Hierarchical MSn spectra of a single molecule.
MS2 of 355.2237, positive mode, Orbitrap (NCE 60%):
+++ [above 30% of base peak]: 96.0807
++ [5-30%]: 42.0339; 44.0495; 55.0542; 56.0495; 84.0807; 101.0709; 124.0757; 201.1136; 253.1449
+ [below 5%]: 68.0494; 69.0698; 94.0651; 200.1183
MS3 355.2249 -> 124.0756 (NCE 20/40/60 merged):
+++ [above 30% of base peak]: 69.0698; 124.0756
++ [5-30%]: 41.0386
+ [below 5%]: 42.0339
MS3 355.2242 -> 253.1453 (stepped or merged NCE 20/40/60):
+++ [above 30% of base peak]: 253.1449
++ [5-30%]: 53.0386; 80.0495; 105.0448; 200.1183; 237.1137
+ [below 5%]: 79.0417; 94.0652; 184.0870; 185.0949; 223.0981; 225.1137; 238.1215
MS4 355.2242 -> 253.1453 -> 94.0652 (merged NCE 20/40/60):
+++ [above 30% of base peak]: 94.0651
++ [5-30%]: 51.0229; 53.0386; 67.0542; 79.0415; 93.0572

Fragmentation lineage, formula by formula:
C19H27N6O+ -(C12H17N5)-> C7H10NO+
C19H27N6O+ -(C4H10N2O)-> C15H17N4+ -(C9H9N3)-> C6H8N+
- Ion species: [M+H]+
- Which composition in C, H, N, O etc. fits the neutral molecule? C19H26N6O
- SMILES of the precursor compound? CCc1cc(NC2CCN(CC(=O)NC)CC2)nc(-c2ccncc2)n1
